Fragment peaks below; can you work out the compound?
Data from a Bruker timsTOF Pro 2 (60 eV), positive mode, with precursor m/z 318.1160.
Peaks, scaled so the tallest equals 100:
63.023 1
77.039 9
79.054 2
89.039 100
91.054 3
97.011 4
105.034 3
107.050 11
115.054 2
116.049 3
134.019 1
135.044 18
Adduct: [M+H]+
Neutral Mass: 317.1086
Formula: C17H19NO3S
Groups: amide, alcohol, benzene ring, pyrrolidine, thiophene
Smiles: c1(C(=O)N2CC(CO)C(c3ccsc3)C2)cccc(CO)c1
